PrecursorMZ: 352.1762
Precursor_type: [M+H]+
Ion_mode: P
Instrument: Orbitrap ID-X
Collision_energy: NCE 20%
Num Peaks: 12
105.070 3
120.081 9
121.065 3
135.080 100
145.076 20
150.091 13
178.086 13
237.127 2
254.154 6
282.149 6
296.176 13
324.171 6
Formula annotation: C19H21N5O2
Which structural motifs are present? amide; methoxy; benzene ring
Resolved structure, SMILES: c1ccc(CC(C(=O)NCCc2ccc(OC)cc2)n2cnnn2)cc1
